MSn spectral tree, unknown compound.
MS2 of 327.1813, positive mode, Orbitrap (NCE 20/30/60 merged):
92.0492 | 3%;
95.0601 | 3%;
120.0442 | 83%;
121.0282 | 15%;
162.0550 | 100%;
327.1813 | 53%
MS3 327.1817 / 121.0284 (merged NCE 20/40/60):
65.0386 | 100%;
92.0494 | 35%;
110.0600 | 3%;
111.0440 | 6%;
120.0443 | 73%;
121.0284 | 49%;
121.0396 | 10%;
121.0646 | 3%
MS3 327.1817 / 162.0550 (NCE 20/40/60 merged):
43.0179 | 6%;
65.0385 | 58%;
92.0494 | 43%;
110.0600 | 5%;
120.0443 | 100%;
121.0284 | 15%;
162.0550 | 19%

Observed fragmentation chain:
C18H23N4O2+, minus C9H15N3 gives C9H8NO2+
- Name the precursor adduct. [M+H]+
- State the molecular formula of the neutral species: C18H22N4O2
- Structural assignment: CC(=O)Nc1ccc(C(=O)N2CCCC(c3cnn(C)c3)C2)cc1
